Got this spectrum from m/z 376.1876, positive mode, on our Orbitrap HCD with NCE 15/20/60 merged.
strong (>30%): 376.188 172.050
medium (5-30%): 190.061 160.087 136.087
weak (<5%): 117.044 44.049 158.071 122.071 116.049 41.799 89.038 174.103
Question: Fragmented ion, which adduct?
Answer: [M+H]+
Question: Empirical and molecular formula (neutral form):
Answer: C20H21N7O
Question: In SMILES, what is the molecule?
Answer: N1(c2nccc(C)n2)CC2CN(C(=O)c3cnn(-c4ccccc4)n3)CC2C1
